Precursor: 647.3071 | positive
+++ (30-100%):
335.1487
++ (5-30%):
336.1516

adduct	[2M+Na]+
formula	C17H20N4O2
fragments	335.1487 C17H20N4NaO2+
rdbe	10
instrument	Bruker timsTOF Pro 2
collision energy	20 eV
ccs	263.0
